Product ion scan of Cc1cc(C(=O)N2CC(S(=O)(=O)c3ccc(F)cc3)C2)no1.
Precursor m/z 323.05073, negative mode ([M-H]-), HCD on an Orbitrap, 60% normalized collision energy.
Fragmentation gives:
Peak m/z:
41.99803, 63.96191, 65.99802, 95.02967, 107.02454, 137.03496, 158.99136
rel_int:
100, 2, 4, 40, 5, 14, 47
